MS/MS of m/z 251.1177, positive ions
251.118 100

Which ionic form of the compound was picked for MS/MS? [M+H]+. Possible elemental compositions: C16H14N2O (-0.8 ppm), C6H12F2N8O (+0.8 ppm), C8H18N4O3S (+1.8 ppm), C8H16ClFN6 (-1.9 ppm); 6 CHNOPSFCl formulas within 5 ppm. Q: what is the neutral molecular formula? C16H14N2O. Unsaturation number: 11. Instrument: Orbitrap ID-X. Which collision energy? 20% (normalized).
